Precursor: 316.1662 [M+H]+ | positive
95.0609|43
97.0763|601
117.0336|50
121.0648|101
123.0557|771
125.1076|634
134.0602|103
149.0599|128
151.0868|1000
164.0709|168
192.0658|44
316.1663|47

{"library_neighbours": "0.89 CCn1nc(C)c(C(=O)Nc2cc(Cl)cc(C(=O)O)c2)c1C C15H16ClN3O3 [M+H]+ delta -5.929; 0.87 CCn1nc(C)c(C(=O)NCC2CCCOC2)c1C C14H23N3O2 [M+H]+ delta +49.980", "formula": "C17H21N3O3", "fragments": "164.0709 C9H10NO2+, 151.0868 C8H11N2O+, 149.0599 C9H9O2+, 134.0602 C8H8NO+, 125.1076 C7H13N2+, 123.0557 C6H7N2O+, 121.0648 C8H9O+, 97.0763 C5H9N2+", "smiles": "CCn1nc(C)c(C(=O)Nc2ccc(C(=O)OC)cc2C)c1C", "instrument": "Bruker timsTOF Pro 2", "collision_energy": "40 eV", "ccs": "182.0"}
